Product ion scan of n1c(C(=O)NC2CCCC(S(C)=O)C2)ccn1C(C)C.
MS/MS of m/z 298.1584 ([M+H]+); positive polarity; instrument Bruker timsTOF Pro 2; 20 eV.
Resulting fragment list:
81.070 ... 3
137.071 ... 22
154.098 ... 49
234.161 ... 100
280.147 ... 4
298.158 ... 42
Ion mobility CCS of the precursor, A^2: 169.6
